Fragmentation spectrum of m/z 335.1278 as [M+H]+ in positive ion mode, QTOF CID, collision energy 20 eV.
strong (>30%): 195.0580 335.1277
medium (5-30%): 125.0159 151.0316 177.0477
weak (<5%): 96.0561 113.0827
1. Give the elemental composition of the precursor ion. C16H20ClN4O2+
2. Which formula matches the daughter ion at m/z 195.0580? C11H12ClO+
3. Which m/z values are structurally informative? 125.0159 = chlorobenzyl
4. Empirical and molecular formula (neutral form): C16H19ClN4O2
5. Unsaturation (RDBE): 9
6. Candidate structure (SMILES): CC(NC(=O)C1(c2ccccc2Cl)CCOCC1)c1nc[nH]n1
7. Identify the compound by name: 4-(2-chlorophenyl)-N-[1-(1H-1,2,4-triazol-3-yl)ethyl]oxane-4-carboxamide
